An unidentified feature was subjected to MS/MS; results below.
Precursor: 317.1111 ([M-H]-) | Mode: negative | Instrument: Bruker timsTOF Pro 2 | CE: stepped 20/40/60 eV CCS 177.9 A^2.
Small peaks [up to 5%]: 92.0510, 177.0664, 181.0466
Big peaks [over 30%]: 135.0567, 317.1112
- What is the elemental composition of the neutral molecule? C17H16F2N2O2
- Which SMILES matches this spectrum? NC(=O)c1cccc(NC(=O)CCCc2ccc(F)c(F)c2)c1
- Structure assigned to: 3-[4-(3,4-difluorophenyl)butanamido]benzamide
